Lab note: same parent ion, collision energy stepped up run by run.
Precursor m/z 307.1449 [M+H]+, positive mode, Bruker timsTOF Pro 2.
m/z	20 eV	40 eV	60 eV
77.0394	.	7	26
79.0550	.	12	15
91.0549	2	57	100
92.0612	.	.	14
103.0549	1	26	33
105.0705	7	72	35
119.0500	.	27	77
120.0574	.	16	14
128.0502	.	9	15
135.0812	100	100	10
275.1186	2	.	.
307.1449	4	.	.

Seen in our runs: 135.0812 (C9H11O+) tops the low-energy scan, 91.0549 (C7H7+) tops the high-energy scan.
- Composition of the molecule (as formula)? C19H18N2O2
- Inferred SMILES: c1(C(=O)NCc2ccc(COC)cc2)nccc2ccccc12
